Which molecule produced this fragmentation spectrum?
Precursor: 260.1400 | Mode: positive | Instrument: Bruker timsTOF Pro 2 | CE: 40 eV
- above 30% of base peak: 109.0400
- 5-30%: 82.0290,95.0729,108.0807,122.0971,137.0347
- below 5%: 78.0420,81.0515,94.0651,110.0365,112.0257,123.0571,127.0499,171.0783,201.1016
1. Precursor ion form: [M+H-H2O]+
2. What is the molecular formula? C14H19N3O3
3. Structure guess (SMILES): C1N(C(=O)c2ncc(OC)cn2)CCCC1(O)C1CC1
